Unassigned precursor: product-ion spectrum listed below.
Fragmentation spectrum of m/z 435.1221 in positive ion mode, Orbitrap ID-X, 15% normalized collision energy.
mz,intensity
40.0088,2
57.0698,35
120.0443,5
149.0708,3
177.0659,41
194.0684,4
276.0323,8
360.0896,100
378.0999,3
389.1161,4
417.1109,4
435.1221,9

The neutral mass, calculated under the [M+H]+ assumption, is 435.1221 - 1.0073 = 434.1148 Da.
Got 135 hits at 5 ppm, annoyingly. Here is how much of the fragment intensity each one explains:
C20H22N2O7S +0.1 ppm, 99%
C18H16F2N6O5 -0.5 ppm, 99%
C23H19ClN4O3 +0.6 ppm, 99%
C22H19N4O4P +1.0 ppm, 99%
Both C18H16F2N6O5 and C20H22N2O7S rationalize the MS/MS pattern to the same extent, and the correct formula is C20H22N2O7S (+0.1 ppm, RDBE 11).
Fragment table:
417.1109 C20H21N2O6S+, loss of water (H2O)
389.1161 C19H21N2O5S+, loss of formic acid (or H2O + CO) (CH2O2)
360.0896 C18H18NO5S+, loss of glycine (C2H5NO2)
276.0323 C13H10NO4S+, loss of C7H13NO3
194.0684 C9H10N2O3+, loss of C11H13O4S
177.0659 C9H9N2O2+, loss of C11H14O5S
149.0708 C8H9N2O+, loss of C12H14O6S
120.0443 C7H6NO+, loss of C13H17NO6S
57.0698 C4H9+, loss of C16H14N2O7S; butyl cation
Suggested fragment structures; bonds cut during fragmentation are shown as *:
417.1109 *C(=O)CNC(=O)c1ccccc1NS(=O)(=O)c1ccc(OC(=O)C(C)(C)C)cc1
389.1161 *CNC(=O)c1ccccc1NS(=O)(=O)c1ccc(OC(=O)C(C)(C)C)cc1
360.0896 *C(=O)c1ccccc1NS(=O)(=O)c1ccc(OC(=O)C(C)(C)C)cc1
194.0684 *Nc1ccccc1C(=O)NCC(=O)O
Final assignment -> Sivelestat, C20H22N2O7S, CC(C)(C)C(=O)Oc1ccc(S(=O)(=O)Nc2ccccc2C(=O)NCC(=O)O)cc1
